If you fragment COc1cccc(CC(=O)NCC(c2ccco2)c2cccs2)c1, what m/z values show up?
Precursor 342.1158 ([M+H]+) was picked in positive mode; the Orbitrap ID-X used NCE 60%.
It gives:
ABUNDANT (over 30%)	121.0645,109.0103
LESS ABUNDANT (5 to 30%)	126.0370,115.0539,93.0331,91.0539,110.0598,82.0648
